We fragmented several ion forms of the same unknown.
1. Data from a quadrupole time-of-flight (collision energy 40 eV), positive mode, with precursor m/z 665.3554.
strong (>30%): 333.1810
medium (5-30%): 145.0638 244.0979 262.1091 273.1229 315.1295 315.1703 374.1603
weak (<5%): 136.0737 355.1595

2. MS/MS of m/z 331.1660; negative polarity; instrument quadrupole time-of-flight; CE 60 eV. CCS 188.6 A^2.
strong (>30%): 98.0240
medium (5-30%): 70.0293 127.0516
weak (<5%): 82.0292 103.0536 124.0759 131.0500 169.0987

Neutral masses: 332.1741 from 665.3554 as [2M+H]+; 332.1733 from 331.1660 as [M-H]-.
{"formula": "C18H24N2O4", "fragments": "from the [M-H]- precursor, 127.0516 C5H7N2O2-, 98.0240 C4H4NO2-, 70.0293 C3H4NO-", "smiles": "CC(C)N1CC(C(=O)NCC(Cc2ccccc2)C(=O)O)CC1=O"}
